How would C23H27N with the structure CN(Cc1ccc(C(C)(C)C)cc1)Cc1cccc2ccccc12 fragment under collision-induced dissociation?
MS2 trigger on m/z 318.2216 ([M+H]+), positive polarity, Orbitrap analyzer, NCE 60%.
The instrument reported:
#MZ,abundance
105.0695,5
115.0538,6
117.0695,4
119.0850,7
132.0930,10
141.0694,100
147.1163,9
